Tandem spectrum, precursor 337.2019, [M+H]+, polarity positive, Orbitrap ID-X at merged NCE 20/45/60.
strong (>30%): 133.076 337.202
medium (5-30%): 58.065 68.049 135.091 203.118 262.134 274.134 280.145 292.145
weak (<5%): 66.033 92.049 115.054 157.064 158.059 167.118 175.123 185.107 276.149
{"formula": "C20H24N4O", "smiles": "C1CC1c1nc(C)cc(C(=O)Nc2cccc3c2CCN(CC)C3)n1"}
